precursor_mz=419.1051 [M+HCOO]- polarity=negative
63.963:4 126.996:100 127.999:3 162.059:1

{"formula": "C16H23ClN2O4S", "fragments": "126.996 C6H4ClO-; 63.963 O2S-", "smiles": "C(C)(CNC(=O)N1CCS(=O)(=O)CCC1C)Oc1ccc(Cl)cc1", "instrument": "Bruker timsTOF Pro 2", "collision_energy": "60 eV", "ccs": "197.2"}
